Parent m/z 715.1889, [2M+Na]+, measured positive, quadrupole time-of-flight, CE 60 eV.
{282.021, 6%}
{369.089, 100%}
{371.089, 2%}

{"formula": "C17H18N2O4S"}
